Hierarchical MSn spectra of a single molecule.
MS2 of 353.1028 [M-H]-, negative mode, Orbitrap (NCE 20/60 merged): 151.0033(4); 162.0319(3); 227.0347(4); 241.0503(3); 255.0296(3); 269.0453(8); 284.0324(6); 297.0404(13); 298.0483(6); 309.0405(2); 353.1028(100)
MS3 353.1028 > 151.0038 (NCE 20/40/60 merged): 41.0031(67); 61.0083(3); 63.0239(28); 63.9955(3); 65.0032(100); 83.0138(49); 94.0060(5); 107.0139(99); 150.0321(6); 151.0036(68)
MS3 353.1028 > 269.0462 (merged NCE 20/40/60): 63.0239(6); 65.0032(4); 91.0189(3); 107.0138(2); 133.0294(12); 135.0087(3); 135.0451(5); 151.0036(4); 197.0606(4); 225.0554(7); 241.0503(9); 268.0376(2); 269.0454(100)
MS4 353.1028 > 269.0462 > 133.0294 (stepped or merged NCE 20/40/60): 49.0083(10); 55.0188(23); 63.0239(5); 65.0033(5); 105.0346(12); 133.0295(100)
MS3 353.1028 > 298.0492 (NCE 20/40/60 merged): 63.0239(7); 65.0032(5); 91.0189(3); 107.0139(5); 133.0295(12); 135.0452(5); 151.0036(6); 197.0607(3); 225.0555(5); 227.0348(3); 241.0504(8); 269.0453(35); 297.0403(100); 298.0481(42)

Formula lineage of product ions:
C20H17O6- -(C5H8O)-> C15H9O5- -(C7H4O3)-> C8H5O2-
C20H17O6- -(C4H7)-> C16H10O6-
- Predicted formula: C20H18O6
- Compound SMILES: C(Cc1cc(-c2coc3cc(O)cc(O)c3c2=O)cc(O)c1O)=C(C)C
- Name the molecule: Glycyrrhisoflavone
